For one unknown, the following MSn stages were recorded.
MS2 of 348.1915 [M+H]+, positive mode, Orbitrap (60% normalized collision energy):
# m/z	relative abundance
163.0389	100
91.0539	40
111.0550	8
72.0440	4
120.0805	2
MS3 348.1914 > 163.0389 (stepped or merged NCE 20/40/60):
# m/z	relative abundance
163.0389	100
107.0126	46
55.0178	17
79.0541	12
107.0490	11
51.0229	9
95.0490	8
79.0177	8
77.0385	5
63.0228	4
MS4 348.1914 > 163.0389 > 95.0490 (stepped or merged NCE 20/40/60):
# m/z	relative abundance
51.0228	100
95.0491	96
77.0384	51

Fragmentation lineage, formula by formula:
C18H26N3O4+ -(C9H19N3O)-> C9H7O3+ -(C3O2)-> C6H7O+
{"formula": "C18H25N3O4", "smiles": "CN(C)C(=O)N1CCC(CNC(=O)c2cccc3c2OCCO3)CC1"}
